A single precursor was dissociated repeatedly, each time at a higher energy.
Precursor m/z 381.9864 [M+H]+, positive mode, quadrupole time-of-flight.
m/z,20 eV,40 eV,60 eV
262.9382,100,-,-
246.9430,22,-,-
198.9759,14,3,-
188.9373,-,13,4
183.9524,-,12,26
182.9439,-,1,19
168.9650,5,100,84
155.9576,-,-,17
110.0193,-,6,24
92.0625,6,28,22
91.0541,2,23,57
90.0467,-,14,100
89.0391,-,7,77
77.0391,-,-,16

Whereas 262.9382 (C8H8BrO3S+) is the most intense fragment under gentle conditions, 90.0467 (C7H6+) prevails under harsh ones.
{"formula": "C14H12BrN3O3S", "smiles": "COc1cc(C)c(Br)cc1S(=O)(=O)n1nnc2ccccc21"}
